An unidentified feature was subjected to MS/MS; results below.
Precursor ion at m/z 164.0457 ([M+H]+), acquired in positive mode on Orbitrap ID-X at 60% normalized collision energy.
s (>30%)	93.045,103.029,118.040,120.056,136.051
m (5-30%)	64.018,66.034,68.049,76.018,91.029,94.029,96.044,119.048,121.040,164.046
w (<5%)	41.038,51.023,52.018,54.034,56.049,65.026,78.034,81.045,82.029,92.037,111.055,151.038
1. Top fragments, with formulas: 136.051 C6H6N3O+; 120.056 C6H6N3+; 119.048 C6H5N3+; 118.040 C6H4N3+; 103.029 C6H3N2+
2. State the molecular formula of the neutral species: C7H5N3O2
3. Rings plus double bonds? 7
4. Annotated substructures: carboxylic acid; pyridine; imidazole
5. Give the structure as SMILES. c1nc2ncc(C(=O)O)cc2[nH]1
6. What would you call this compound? 3H-IMIDAZO[4,5-B]PYRIDINE-6-CARBOXYLIC ACID
